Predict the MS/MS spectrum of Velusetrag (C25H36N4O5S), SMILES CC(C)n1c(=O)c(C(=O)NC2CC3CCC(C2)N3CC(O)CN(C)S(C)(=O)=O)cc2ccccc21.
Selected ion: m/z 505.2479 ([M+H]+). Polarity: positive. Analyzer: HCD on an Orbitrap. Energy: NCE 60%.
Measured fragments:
**DOMINANT [over 30%]** 93.070 [C7H9+],122.027 [C3H8NO2S+],172.039 [C10H6NO2+],190.050,232.097
**INTERMEDIATE [5 to 30%]** 44.049 [C2H6N+],56.049 [C3H6N+],67.054 [C5H7+],70.065 [C4H8N+],77.038 [C6H5+],91.054 [C7H7+],95.049 [C6H7O+],124.112 [C8H14N+],166.053 [C5H12NO3S+],171.055 [C10H7N2O+],174.055 [C10H8NO2+],189.066 [C10H9N2O2+],214.086 [C13H12NO2+],275.143 [C12H23N2O3S+]
**MINOR [up to 5%]** 82.065 [C5H8N+]
